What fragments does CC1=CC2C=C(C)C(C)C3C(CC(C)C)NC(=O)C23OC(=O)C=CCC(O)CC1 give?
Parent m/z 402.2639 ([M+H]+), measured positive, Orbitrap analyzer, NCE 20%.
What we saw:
384.2538 100
402.2643 42
316.2276 24
218.1543 19
366.2431 18
232.1700 9
86.0964 6
341.2478 4
206.1543 4
338.2482 3
271.1696 3
220.1700 3
